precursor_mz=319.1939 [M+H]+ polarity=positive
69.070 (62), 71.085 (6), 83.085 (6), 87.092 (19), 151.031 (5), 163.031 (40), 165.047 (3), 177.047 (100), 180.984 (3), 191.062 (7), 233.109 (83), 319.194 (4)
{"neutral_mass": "318.1863", "candidate_formulas": "C16H30O4S (+0.4 ppm), C19H27ClN2 (+1.1 ppm), C18H32Cl2 (-4.7 ppm), C17H31FS2 (+4.7 ppm); 11 CHNOPSFCl formulas within 5 ppm", "formula": "C19H27ClN2", "fragments": "233.109 C15H18Cl+; 177.047 C11H10Cl+; 69.070 C5H9+", "diagnostic_ions": "69.070 = prenyl cation", "smiles": "CC1(C)CCC(CN2CCNCC2)=C(c2ccc(Cl)cc2)C1", "instrument": "Orbitrap ID-X", "collision_energy": "NCE 30%"}
